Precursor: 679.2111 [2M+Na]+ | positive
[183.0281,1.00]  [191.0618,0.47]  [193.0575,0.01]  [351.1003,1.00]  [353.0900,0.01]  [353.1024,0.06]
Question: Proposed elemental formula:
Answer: C15H16N6OS
Question: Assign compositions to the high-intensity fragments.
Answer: 351.1003 C15H16N6NaOS+; 191.0618 C8H12N2NaS+; 183.0281 C7H4N4NaO+
Question: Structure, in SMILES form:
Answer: Cc1csc(C(NC(=O)Nc2nnc3ccccn23)C2CC2)n1
Question: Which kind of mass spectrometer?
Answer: Bruker timsTOF Pro 2
Question: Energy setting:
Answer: stepped 20/40/60 eV
Question: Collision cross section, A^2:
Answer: 265.8
